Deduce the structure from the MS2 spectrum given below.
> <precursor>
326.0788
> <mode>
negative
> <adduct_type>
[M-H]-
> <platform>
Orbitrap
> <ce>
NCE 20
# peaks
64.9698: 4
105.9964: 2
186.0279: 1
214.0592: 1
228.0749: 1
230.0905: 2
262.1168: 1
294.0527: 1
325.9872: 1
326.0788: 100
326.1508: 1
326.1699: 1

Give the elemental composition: C11H16F3N3O3S
Deduced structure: C(C)NS(=O)(=O)c1ccc(C(F)(F)F)nc1NCCOC
